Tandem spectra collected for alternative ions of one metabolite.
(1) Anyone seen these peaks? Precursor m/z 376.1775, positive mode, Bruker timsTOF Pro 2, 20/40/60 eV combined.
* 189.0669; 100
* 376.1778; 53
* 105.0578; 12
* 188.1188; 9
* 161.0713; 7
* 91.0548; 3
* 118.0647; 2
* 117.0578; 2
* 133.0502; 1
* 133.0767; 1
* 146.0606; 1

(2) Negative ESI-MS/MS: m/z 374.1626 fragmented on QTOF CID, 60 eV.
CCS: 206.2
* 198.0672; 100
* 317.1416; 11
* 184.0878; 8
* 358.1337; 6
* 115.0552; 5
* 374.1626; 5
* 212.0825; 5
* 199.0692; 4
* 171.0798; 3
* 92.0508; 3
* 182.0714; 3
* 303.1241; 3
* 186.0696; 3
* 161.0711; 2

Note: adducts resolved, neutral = 375.1702 from 376.1775 as [M+H]+; 375.1699 from 374.1626 as [M-H]-.
Q: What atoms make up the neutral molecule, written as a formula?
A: C21H21N5O2
Q: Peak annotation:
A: from the [M+H]+ precursor, 189.0669 C10H9N2O2+; 188.1188 C11H14N3+; 161.0713 C9H9N2O+; 105.0578 C7H7N+
Q: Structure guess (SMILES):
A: Cc1ccccc1-c1cc(NC(=O)c2ccc(N3CCNC3=O)cc2)n(C)n1
Q: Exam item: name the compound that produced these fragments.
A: N-[1-methyl-3-(2-methylphenyl)-1H-pyrazol-5-yl]-4-(2-oxoimidazolidin-1-yl)benzamide
